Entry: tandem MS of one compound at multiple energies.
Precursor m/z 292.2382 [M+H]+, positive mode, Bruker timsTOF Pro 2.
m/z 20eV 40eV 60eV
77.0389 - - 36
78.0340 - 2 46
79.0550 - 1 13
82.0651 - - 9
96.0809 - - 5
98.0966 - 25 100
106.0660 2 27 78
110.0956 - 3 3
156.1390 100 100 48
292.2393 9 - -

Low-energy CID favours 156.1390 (C9H18NO+), whereas high-energy CID favours 98.0966 (C6H12N+).
fragments	156.1390 C9H18NO+, 106.0660 C7H8N+, 98.0966 C6H12N+, 79.0550 C6H7+, 78.0340 C5H4N+, 77.0389 C6H5+
formula	C17H29N3O
smiles	CC(O)CN1CCC(CN(C)C(C)c2cccnc2)CC1
